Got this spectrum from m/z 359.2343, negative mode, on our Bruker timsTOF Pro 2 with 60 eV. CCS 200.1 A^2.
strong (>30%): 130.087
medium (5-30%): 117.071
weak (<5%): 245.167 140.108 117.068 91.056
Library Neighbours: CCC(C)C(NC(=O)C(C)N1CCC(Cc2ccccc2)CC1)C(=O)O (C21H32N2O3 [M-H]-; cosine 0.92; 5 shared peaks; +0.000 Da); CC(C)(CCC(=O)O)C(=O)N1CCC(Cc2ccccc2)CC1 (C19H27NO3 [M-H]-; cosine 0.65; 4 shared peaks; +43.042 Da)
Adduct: [M-H]-
Candidate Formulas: C21H32N2O3 (+0.8 ppm), C18H33FN2O4 (-2.4 ppm), C15H33N6O2P (+3.7 ppm), C19H37O4P (-3.8 ppm); 20 CHNOPSFCl formulas within 10 ppm
Formula: C21H32N2O3
Groups: carboxylic acid; amide; tertiary amine; benzene ring; piperidine
Smiles: CC(C)CC(NC(=O)C(C)N1CCC(Cc2ccccc2)CC1)C(=O)O
